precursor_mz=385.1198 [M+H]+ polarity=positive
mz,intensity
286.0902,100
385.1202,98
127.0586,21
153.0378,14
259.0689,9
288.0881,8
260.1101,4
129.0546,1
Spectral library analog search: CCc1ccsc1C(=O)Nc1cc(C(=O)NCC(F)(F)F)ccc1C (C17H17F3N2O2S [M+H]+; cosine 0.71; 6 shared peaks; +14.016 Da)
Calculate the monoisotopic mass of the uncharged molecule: 384.1119
Which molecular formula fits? C18H19F3N2O2S
Major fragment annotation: 286.0902 C16H16NO2S+; 260.1101 C15H18NOS+; 259.0689 C11H10F3N2O2+
From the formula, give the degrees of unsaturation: 9
Which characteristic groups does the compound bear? amide; benzene ring; thiophene; trifluoromethyl
Annotated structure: C(=O)(Nc1cc(C(=O)NCC(F)(F)F)ccc1C)c1cc(C)c(CC)s1
Compound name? 5-ethyl-4-methyl-N-{2-methyl-5-[(2,2,2-trifluoroethyl)carbamoyl]phenyl}thiophene-2-carboxamide
Which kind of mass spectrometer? Bruker timsTOF Pro 2
Energy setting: 20 eV
Collision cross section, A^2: 197.0
